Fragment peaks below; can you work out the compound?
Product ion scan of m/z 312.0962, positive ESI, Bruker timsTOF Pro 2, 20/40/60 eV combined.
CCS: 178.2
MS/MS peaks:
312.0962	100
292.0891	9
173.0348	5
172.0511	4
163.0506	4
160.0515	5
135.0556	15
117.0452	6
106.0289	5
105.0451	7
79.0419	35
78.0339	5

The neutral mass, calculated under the [M+H]+ assumption, is 312.0962 - 1.0073 = 311.0889 Da.
Mass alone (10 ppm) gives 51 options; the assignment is C14H12F3N3O2, error +2.5 ppm, RDBE 9.
Consistent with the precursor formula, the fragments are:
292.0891 C14H12F2N3O2+, loss of hydrogen fluoride (FH)
173.0348 C9H5N2O2+, loss of C5H8F3N
172.0511 C9H6N3O+, loss of C5H7F3O
163.0506 C8H7N2O2+, loss of C6H6F3N
135.0556 C7H7N2O+, loss of C7H6F3NO
117.0452 C7H5N2+, loss of C7H8F3NO2
105.0451 C6H5N2+, loss of C8H8F3NO2
79.0419 C5H5N+, loss of C9H8F3N2O2
78.0339 C5H4N+, loss of C9H9F3N2O2
Substructures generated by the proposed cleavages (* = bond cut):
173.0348 *C(=O)c1coc(-c2cccnc2)n1
163.0506 *CC1(NC(=O)c2coc(*)n2)CC1
79.0419 *c1cccnc1
78.0339 *c1cccnc1
What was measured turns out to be O=C(NC1(CC(F)(F)F)CC1)c1coc(-c2cccnc2)n1, i.e. C14H12F3N3O2.
